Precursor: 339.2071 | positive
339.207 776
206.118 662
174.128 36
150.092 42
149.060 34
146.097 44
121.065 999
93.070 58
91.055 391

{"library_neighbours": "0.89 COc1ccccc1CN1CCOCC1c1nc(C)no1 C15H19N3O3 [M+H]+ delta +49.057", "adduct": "[M+H]+", "formula": "C21H26N2O2", "fragments": "206.118 C12H16NO2+; 146.097 C10H12N+; 121.065 C8H9O+; 93.070 C7H9+; 91.055 C7H7+", "diagnostic_ions": "91.055 = benzyl/tropylium", "smiles": "COc1ccccc1CC(=O)NCCCN1CCc2ccccc2C1", "instrument": "Bruker timsTOF Pro 2", "collision_energy": "stepped 20/40/60 eV", "ccs": "181.2"}
